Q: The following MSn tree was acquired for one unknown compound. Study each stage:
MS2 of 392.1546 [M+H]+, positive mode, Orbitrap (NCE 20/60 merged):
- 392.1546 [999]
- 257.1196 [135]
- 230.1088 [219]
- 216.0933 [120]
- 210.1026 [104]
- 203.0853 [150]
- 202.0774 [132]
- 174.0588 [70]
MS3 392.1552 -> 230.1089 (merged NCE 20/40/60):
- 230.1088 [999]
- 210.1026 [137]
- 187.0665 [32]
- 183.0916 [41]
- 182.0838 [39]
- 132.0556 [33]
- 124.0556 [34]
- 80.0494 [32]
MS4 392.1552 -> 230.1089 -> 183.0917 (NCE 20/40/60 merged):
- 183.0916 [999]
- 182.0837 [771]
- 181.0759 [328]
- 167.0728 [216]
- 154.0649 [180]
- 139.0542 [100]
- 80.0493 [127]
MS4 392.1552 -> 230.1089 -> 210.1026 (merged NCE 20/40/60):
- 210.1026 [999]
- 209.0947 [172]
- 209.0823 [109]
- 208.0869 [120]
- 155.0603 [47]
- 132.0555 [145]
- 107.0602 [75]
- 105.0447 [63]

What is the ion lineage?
C18H23FN5O2S+ -(C5H10N2O2S)-> C13H13FN3+ -(CH2FN)-> C12H11N2+
C18H23FN5O2S+ -(C5H10N2O2S)-> C13H13FN3+ -(FH)-> C13H12N3+
Which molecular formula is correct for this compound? C18H22FN5O2S
Q: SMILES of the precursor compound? O=S(=O)(N1CCCC1)N1CCN(c2ncnc(-c3ccccc3)c2F)CC1
